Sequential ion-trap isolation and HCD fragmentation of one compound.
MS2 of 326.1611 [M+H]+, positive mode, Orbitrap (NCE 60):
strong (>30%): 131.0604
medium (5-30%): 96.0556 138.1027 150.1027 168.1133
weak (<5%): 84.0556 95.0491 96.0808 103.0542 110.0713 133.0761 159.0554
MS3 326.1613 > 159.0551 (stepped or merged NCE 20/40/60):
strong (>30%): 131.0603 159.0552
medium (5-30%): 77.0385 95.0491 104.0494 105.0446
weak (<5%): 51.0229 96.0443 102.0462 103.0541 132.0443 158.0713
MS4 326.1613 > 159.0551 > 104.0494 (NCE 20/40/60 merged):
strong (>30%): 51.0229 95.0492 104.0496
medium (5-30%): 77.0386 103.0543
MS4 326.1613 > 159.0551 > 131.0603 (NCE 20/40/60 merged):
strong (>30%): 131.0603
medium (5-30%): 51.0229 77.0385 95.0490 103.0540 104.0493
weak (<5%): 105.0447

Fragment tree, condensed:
C17H20N5O2+ -(C8H13N3O)-> C9H7N2O+ -(C2HNO)-> C7H6N+
C17H20N5O2+ -(C8H13N3O)-> C9H7N2O+ -(CO)-> C8H7N2+
- Formula: C17H19N5O2
- Which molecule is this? 2-(1H-indazol-6-yl)-N-[5-(oxan-4-yl)-1H-pyrazol-3-yl]acetamide
- Structure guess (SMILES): O=C(Cc1ccc2cn[nH]c2c1)Nc1cc(C2CCOCC2)[nH]n1
